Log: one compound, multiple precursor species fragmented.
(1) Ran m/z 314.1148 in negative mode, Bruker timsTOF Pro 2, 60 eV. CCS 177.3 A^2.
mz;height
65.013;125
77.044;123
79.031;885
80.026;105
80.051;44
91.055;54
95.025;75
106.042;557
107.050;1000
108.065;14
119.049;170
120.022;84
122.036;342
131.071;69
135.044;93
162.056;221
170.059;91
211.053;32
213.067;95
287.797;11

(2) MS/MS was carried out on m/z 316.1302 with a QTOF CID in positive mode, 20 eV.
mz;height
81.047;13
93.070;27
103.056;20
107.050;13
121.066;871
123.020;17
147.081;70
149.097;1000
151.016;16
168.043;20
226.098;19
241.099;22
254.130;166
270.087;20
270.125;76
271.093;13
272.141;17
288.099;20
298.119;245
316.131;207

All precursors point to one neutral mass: 315.1221 from 314.1148 as [M-H]-, 315.1229 from 316.1302 as [M+H]+.
Formula: C16H17N3O4
Fragments: from the [M+H]+ precursor, 298.119 C16H16N3O3+; 270.125 C15H16N3O2+; 254.130 C15H16N3O+; 149.097 C10H13O+; 121.066 C8H9O+
Smiles: CCOc1cccc(CCNC(=O)c2cnc(C(=O)O)cn2)c1
